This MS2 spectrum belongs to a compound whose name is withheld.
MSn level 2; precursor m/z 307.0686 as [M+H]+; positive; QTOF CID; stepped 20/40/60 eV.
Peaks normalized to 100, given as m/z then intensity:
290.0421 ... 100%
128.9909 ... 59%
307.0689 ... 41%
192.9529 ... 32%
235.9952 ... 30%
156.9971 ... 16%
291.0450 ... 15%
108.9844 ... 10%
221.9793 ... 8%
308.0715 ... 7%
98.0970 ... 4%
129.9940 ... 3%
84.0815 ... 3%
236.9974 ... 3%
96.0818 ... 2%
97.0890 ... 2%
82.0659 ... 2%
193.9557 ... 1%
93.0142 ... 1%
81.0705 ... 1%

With [M+H]+ as the ion type, we get M = 307.0686 - 1.0073 = 306.0613.
Elemental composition C12H16ClFN2O2S (+2.7 ppm, RDBE 5), picked from 76 formulas within 10 ppm.
How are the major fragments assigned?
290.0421 C12H14ClFNO2S+, loss of ammonia (H3N)
235.9952 C8H8ClFNO2S+, loss of C4H9N
192.9529 C6H3ClFO2S+, loss of C6H14N2
128.9909 C6H3ClF+, loss of C6H14N2O2S
108.9844 C6H2Cl+, loss of C6H15FN2O2S
Suggested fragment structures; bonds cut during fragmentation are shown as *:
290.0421 *CC1CCCCN1S(=O)(=O)c1ccc(F)c(Cl)c1
235.9952 *CCN(*)S(=O)(=O)c1ccc(F)c(Cl)c1
192.9529 *S(=O)(=O)c1ccc(F)c(Cl)c1
128.9909 *c1ccc(F)c(Cl)c1
Result: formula C12H16ClFN2O2S, SMILES NCC1CCCCN1S(=O)(=O)c1ccc(F)c(Cl)c1
